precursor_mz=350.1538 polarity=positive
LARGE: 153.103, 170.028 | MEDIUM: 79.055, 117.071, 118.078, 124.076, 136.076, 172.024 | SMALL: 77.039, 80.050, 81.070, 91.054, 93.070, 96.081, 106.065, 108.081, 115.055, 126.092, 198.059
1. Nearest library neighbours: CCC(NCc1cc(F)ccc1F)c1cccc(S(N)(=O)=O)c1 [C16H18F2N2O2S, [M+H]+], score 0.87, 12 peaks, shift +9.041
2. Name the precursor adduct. [M+H]+
3. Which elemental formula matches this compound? C17H23N3O3S
4. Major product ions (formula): 170.028 C7H8NO2S+, 153.103 C8H13N2O+, 136.076 C8H10NO+, 124.076 C7H10NO+, 118.078 C9H10+, 117.071 C9H9+, 106.065 C7H8N+, 79.055 C6H7+
5. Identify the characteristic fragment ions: 91.054 = benzyl/tropylium; 77.039 = phenyl
6. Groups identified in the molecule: secondary amine; sulfonamide; benzene ring
7. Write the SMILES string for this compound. CCC(NCc1noc2c1CCCC2)c1cccc(S(N)(=O)=O)c1
8. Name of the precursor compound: 3-(1-{[(4,5,6,7-tetrahydro-1,2-benzoxazol-3-yl)methyl]amino}propyl)benzene-1-sulfonamide
9. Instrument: Bruker timsTOF Pro 2
10. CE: 40 eV
11. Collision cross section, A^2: 185.5
